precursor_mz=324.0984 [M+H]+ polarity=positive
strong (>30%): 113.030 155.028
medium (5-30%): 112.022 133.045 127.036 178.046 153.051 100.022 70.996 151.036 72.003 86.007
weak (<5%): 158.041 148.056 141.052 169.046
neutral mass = 323.0904
formula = C15H15F2N3OS
smiles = Cc1ncc(CNC(=O)N2CCc3c(F)ccc(F)c3C2)s1
instrument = Bruker timsTOF Pro 2
collision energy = 60 eV
ccs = 178.0
